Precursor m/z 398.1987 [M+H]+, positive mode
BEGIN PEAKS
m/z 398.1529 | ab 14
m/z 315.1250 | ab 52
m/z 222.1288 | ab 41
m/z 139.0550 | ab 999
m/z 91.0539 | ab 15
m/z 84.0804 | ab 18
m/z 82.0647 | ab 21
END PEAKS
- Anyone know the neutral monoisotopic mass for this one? 397.1914
- Assigned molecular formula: C21H24FN5O2
- Which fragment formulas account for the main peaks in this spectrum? 222.1288 C13H17FNO+; 139.0550 C8H8FO+
- Which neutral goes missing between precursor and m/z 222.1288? C8H8N4O
- Inferred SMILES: c1c(CN2CCC(Oc3ncc(-c4cnn(C)c4)cn3)CC2)ccc(OC)c1F
- What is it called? 2-({1-[(3-fluoro-4-methoxyphenyl)methyl]piperidin-4-yl}oxy)-5-(1-methyl-1H-pyrazol-4-yl)pyrimidine
- MS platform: Orbitrap ID-X
- Energy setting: NCE 30
